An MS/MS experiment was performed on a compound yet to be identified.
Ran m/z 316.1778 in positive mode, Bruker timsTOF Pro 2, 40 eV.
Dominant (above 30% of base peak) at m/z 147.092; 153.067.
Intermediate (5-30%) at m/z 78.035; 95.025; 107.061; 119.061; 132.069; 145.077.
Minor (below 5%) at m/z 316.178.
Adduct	[M+H]+
Formula	C16H21N5O2
Smiles	COCCn1ccc(C(=O)NC2CCN(c3ccccn3)C2)n1
